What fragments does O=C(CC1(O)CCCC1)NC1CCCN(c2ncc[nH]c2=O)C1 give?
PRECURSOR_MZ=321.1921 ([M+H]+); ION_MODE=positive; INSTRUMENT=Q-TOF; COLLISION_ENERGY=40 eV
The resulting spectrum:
[
mz:221.1037 int:7 <C10H13N4O2+>,
mz:192.1384 int:8 <C12H18NO+>,
mz:178.0981 int:100 <C9H12N3O+>,
mz:150.0669 int:22 <C7H8N3O+>,
mz:124.0510 int:25 <C5H6N3O+>,
mz:109.0651 int:8 <C7H9O+>,
mz:81.0703 int:9 <C6H9+>
]
